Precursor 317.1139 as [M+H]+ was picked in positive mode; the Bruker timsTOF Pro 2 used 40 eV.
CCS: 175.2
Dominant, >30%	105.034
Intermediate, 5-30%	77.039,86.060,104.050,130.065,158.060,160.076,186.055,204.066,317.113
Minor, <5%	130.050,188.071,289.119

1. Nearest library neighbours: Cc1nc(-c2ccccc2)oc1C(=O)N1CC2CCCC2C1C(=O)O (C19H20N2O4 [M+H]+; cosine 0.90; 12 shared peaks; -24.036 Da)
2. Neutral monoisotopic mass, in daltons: 316.1059
3. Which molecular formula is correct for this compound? C16H16N2O5
4. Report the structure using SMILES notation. Cc1nc(-c2ccccc2)oc1C(=O)N1CCOCC1C(=O)O
